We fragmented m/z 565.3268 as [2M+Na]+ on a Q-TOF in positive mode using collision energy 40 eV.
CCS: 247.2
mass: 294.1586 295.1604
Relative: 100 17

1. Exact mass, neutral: 271.1685
2. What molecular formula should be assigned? C16H21N3O
3. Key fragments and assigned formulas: 294.1586 C16H21N3NaO+
